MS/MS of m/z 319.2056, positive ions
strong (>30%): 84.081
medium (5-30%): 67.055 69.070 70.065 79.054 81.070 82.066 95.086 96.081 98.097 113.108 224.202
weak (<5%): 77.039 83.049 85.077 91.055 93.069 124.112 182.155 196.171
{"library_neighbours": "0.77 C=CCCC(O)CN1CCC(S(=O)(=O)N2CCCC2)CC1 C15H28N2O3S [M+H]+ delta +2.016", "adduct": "[M+H]+", "formula": "C15H30N2O3S", "smiles": "CS(=O)(=O)NC1CCCN(CCCCC2CCOCC2)C1", "instrument": "Bruker timsTOF Pro 2", "collision_energy": "60 eV", "ccs": "176.4"}
